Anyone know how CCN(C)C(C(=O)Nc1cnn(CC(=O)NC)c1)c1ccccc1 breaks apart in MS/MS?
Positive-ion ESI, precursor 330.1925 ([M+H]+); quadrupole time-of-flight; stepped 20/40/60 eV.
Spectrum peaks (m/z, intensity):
130.066	15	C9H8N+
148.113	100	C10H14N+
157.077	14	C10H9N2+
184.086	22	C11H10N3+
212.082	27	C12H10N3O+
243.124	17	C13H15N4O+
271.119	50	C14H15N4O2+
330.193	48	C17H24N5O2+
Collision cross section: 174.3
